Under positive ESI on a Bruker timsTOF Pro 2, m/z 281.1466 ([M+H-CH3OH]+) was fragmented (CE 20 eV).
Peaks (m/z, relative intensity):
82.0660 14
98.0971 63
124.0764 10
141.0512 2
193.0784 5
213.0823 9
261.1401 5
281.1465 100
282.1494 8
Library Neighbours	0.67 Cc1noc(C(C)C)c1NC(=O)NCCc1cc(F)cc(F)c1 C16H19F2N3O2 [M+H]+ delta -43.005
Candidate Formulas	C16H22F2N2O2 (+1.9 ppm), C10H24N4O7 (+3.3 ppm), C11H23ClF2N6 (+4.7 ppm); 27 CHNOPSFCl formulas within 10 ppm
Formula	C16H22F2N2O2
Precursor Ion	C15H19F2N2O+
Fragments	261.1401 C15H18FN2O+, 193.0784 C10H10FN2O+, 124.0764 C7H10NO+, 98.0971 C6H12N+, 82.0660 C5H8N+
Smiles	COC1(C)CCN(C(=O)NC(c2ccccc2)C(F)F)CC1
